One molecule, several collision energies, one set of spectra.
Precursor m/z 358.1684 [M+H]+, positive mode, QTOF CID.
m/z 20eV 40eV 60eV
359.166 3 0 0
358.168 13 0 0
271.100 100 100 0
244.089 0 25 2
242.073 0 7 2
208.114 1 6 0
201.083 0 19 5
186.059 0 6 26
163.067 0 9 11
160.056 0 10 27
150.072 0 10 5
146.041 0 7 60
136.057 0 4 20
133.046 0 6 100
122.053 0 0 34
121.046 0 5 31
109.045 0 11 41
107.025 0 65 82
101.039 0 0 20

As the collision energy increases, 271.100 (C14H12FN4O+) gives way to 133.046 (C9H6F+) as the dominant ion.
1. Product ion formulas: 271.100 C14H12FN4O+, 163.067 C9H8FN2+, 160.056 C10H7FN+, 146.041 C9H5FN+, 136.057 C8H7FN+, 133.046 C9H6F+, 122.053 C8H7F+, 121.046 C8H6F+
2. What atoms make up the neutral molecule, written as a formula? C18H20FN5O2
3. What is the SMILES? Cc1noc2ncnc(NCC(c3cccc(F)c3)N3CCOCC3)c12
